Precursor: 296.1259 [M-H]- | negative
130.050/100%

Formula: C13H19N3O5
Fragments: 130.050 C5H8NO3-
Smiles: CC(C)(C)c1cc(NC(=O)N2CCOC(C(=O)O)C2)no1
Instrument: Bruker timsTOF Pro 2
Collision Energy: 40 eV
Ccs: 259.8
